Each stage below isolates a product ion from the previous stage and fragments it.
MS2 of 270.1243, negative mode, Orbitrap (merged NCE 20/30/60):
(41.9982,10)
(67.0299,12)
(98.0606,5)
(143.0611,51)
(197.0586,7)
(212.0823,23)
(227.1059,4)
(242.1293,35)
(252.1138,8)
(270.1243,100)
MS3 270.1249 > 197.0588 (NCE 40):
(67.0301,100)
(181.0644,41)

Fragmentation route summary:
C15H16N3O2- -(C4H9O)-> C11H7N3O-
1. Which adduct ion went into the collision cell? [M-H]-
2. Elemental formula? C15H17N3O2
3. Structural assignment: CC(NC(=O)C1(O)CC1)c1ccc(-n2ccnc2)cc1
